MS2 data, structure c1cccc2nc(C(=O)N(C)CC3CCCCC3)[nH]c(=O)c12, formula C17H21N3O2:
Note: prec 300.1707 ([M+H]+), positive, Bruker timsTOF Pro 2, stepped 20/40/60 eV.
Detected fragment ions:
'300.1713','100' [C17H22N3O2+]  '204.0774','46' [C10H10N3O2+]  '186.0671','23' [C10H8N3O+]  '173.0349','3' [C9H5N2O2+]  '147.0551','8' [C8H7N2O+]  '145.0402','68' [C8H5N2O+]  '117.0453','8' [C7H5N2+]  '97.1015','6' [C7H13+]  '90.0343','12'
